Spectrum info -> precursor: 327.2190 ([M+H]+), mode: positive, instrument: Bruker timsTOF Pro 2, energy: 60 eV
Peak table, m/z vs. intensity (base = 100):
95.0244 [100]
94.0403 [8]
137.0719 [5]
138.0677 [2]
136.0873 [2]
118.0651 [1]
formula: C19H26N4O
fragments: 137.0719 C7H9N2O+, 95.0244 C4H3N2O+, 94.0403 C4H4N3+
smiles: c1cccc(N2CCN(C(=O)c3ccn(C(C)C)n3)C(CC)C2)c1
